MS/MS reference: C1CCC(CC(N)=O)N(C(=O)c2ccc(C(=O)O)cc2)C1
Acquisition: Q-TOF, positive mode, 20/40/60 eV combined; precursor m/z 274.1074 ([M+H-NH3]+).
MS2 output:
149.0240 999
232.0972 496
121.0291 191
274.1079 30
93.0344 27
CCS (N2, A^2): 168.7
